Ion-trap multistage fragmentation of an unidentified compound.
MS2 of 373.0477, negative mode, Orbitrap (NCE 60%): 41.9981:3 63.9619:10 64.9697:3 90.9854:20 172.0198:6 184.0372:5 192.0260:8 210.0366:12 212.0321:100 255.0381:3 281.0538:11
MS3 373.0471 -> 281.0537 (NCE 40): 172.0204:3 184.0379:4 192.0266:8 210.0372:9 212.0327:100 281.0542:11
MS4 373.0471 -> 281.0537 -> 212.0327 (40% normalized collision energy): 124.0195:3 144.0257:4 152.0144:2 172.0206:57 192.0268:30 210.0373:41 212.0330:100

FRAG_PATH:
C15H12F3N2O4S- -(C2H4O2S)-> C13H8F3N2O2- -(C3H3NO)-> C10H5F3NO-
Question: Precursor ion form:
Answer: [M-H]-
Question: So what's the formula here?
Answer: C15H13F3N2O4S
Question: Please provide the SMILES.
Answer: O=C(c1cc2cccc(C(F)(F)F)c2[nH]c1=O)N1CCS(=O)(=O)CC1
Question: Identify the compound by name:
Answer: 4-[2-oxo-8-(trifluoromethyl)-1,2-dihydroquinoline-3-carbonyl]-1lambda6-thiomorpholine-1,1-dione
